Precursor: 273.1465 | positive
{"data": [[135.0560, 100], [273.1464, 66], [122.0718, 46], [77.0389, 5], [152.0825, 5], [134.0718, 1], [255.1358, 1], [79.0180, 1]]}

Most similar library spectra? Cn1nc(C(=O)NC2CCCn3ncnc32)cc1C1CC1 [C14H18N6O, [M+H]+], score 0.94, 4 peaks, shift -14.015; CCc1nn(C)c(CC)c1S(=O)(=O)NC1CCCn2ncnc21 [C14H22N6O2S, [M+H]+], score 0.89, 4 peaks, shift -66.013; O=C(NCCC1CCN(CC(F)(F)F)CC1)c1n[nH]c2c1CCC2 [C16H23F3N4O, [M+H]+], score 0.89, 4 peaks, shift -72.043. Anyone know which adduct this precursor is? [M+H]+. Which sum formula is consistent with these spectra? C13H16N6O. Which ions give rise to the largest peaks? 152.0825 C7H10N3O+; 135.0560 C7H7N2O+; 122.0718 C6H8N3+. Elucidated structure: O=C(NC1CCCn2ncnc21)c1cc2n(n1)CCC2. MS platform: Bruker timsTOF Pro 2. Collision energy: stepped 20/40/60 eV. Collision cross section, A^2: 164.4.
